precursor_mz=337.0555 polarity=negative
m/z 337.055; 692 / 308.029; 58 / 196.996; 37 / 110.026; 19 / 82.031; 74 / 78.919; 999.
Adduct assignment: [M-H]-. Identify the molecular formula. C15H19BrN2O2. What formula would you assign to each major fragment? 308.029 C14H15BrNO2-; 196.996 C9H10Br-; 82.031 C4H4NO-; 78.919 Br-. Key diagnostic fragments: 78.919 = bromide. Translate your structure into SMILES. CC(C)(CNC(=O)C1CNC(=O)C1)c1cccc(Br)c1. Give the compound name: N-[2-(3-bromophenyl)-2-methylpropyl]-5-oxopyrrolidine-3-carboxamide. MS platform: Bruker timsTOF Pro 2. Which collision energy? stepped 20/40/60 eV. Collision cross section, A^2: 176.5.
